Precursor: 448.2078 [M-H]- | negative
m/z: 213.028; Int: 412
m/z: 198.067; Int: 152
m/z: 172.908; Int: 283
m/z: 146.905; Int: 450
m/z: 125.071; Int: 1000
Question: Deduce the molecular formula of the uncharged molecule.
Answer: C23H32FN3O3S
Question: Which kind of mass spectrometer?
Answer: Orbitrap ID-X
Question: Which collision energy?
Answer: NCE 60
